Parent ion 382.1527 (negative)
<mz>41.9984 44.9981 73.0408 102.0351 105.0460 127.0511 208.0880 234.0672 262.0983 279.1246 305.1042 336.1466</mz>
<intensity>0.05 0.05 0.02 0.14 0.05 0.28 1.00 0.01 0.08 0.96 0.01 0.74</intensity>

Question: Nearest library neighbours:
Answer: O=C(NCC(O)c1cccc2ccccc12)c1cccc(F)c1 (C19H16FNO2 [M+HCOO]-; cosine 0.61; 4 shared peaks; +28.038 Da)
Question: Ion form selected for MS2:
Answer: [M+HCOO]-
Question: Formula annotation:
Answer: C18H19N5O2
Question: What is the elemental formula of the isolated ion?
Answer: C19H20N5O4-
Question: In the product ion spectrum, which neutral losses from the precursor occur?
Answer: CH2O2 (formic acid from the adduct) to 336.1466
Question: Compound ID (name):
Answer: N-[4-(1H-indazol-1-yl)phenyl]-3-[(methylcarbamoyl)amino]propanamide
Question: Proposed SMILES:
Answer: CNC(=O)NCCC(=O)Nc1ccc(-n2ncc3ccccc32)cc1
Question: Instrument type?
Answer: Orbitrap ID-X
Question: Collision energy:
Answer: NCE 15/20/60 merged
